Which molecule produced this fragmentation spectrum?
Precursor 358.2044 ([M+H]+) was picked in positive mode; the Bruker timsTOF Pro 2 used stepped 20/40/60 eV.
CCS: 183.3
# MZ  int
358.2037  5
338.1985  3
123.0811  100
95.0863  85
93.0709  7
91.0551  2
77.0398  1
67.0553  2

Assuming [M+H]+, subtracting the adduct gives 358.2044 - 1.0073 = 357.1971 Da for the neutral.
Entry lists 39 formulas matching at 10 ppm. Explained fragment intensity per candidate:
C16H25F2N5O2 -1.4 ppm, 100%
C19H24FN5O +1.8 ppm, 100%
C13H26F3N5O3 -4.6 ppm, 100%
NOTE: C19H24FN5O and C16H25F2N5O2 tie on coverage -> reporting C19H24FN5O (+1.8 ppm, RDBE 10)
Breaking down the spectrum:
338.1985 C19H24N5O+, loss of hydrogen fluoride (FH)
123.0811 C8H11O+, loss of C11H14FN5
95.0863 C7H11+, loss of C12H14FN5O
The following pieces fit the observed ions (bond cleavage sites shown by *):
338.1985 *C1(C)CN(C(=O)C23CCCCC2C3)CCN(c2cnc(C#N)cn2)C1
123.0811 *C(=O)C12CCCCC1C2
95.0863 *C12CCCCC1C2
So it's c1nc(C#N)cnc1N1CCN(C(=O)C23CCCCC2C3)CC(C)(F)C1, which fits C19H24FN5O.
